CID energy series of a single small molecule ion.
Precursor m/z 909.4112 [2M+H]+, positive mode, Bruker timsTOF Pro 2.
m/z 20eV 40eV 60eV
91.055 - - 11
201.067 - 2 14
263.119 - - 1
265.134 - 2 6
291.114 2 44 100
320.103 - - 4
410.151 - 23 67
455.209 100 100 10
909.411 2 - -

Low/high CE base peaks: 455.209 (C27H27N4O3+) / 291.114 (C18H15N2O2+).
{"formula": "C27H26N4O3", "smiles": "n1c(-c2cccc(OC)c2)c(C(=O)Nc2cccc(C(=O)NCC)c2)cn1Cc1ccccc1"}
